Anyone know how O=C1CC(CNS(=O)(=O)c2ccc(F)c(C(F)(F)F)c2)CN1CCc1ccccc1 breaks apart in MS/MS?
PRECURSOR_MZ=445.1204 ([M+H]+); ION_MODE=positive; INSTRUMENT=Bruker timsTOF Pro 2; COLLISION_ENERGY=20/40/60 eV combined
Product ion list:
s [above 30% of base peak]: m/z 105.070 [C8H9+],445.121 [C20H21F4N2O3S+]
m [5-30%]: m/z 77.039 [C6H5+],79.054 [C6H7+],103.054 [C8H7+],163.017
w [below 5%]: m/z 191.023,226.979,270.021 [C9H8F4NO2S+],405.108 [C20H19F2N2O3S+]
